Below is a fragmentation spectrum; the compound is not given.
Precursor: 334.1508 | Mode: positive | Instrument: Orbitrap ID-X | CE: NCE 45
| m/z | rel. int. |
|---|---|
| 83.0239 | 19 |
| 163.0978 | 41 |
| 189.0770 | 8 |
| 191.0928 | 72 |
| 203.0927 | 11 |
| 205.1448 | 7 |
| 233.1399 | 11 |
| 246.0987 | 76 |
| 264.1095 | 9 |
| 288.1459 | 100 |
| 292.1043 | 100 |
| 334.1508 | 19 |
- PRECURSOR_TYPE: [M+H]+
- So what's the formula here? C15H19N5O4
- Report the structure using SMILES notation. Cc1c(C)n2c3c(=O)n(CC(=O)O)c(=O)n(C)c3nc2n1C(C)C
